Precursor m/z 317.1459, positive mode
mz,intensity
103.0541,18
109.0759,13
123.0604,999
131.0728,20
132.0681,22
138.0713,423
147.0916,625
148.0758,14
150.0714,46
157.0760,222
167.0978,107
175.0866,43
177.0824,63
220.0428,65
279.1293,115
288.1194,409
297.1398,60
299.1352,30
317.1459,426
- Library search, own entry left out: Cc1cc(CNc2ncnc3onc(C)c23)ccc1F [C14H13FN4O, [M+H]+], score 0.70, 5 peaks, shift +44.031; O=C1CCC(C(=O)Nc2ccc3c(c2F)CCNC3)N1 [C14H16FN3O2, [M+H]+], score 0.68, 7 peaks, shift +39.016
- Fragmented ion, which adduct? [M+H]+
- Monoisotopic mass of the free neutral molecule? 316.1387
- Formula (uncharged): C18H18F2N2O
- Which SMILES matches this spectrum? CC(C(=O)Nc1ccc2c(c1F)CCNC2)c1ccccc1F
- MS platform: Orbitrap ID-X
- Which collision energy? NCE 30
